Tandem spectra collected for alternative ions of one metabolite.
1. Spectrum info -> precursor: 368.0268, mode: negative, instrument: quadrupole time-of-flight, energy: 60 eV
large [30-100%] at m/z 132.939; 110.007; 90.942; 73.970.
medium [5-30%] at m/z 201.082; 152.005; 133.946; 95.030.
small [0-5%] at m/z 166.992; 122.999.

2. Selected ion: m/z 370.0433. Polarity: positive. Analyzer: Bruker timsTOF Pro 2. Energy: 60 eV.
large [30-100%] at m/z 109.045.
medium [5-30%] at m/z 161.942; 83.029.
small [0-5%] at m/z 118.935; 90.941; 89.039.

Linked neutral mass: 369.0341 from 368.0268 as [M-H]-; 369.0360 from 370.0433 as [M+H]+
formula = C15H13ClFN3O3S
fragments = from the [M-H]- precursor, 201.082 C12H10FN2-; 133.946 C3HClNOS-; 132.939 C3ClNOS-; 95.030 C6H4F-
smiles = O=C(NC1CCN(Cc2ccc(F)cc2)C1=O)c1snc(O)c1Cl
name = 4-chloro-N-{1-[(4-fluorophenyl)methyl]-2-oxopyrrolidin-3-yl}-3-hydroxy-1,2-thiazole-5-carboxamide
